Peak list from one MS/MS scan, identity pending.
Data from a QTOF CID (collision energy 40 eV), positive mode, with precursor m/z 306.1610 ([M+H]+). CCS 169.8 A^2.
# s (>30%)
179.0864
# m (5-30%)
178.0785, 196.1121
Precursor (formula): C19H20N3O+. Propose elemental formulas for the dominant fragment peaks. 196.1121 C14H14N+; 179.0864 C14H11+; 178.0785 C14H10+. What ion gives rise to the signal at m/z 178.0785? C14H10+. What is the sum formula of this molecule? C19H19N3O. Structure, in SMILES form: c1(CNC(C)=O)ccccc1-c1ccc(Cn2ccnc2)cc1. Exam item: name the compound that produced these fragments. N-({4'-[(1H-imidazol-1-yl)methyl]-[1,1'-biphenyl]-2-yl}methyl)acetamide.
